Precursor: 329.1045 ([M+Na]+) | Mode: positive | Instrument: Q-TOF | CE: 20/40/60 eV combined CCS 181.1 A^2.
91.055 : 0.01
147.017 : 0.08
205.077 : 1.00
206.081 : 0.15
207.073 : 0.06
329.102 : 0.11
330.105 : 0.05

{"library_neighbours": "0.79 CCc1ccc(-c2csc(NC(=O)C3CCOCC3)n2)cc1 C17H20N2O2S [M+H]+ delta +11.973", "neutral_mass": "306.1150", "formula": "C14H18N4O2S", "groups": "urea, thiazole", "smiles": "Cc1cc(NC(=O)NCC2CCCc3sc(C)nc32)no1"}
